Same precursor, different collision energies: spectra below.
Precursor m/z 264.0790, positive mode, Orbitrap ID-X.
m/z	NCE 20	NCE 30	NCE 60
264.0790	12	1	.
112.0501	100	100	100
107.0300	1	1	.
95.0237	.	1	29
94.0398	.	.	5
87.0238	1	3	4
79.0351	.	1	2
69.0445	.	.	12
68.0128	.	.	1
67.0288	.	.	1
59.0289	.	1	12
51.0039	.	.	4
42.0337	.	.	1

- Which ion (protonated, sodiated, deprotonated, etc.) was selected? [M+H]+
- Major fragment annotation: 112.0501 C4H6N3O+; 95.0237 C4H3N2O+; 69.0445 C3H5N2+; 59.0289 C3H4F+
- From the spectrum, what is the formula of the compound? C9H11F2N3O4
- Class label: Pyrimidine nucleosides / Pyrimidine 2-deoxyribonucleosides
- Predicted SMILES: Nc1ccn(C2OC(CO)C(O)C2(F)F)c(=O)n1
- Give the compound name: gemcitabine
